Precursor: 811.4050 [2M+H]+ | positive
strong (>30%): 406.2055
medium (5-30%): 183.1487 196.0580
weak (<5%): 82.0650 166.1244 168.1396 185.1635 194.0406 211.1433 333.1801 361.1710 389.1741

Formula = C20H25F2N5O2
Smiles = Cc1c(C(=O)N2CCC(C3OCCCC3N)CC2)nnn1-c1ccc(F)c(F)c1
Instrument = Bruker timsTOF Pro 2
Collision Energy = stepped 20/40/60 eV
Ccs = 276.9
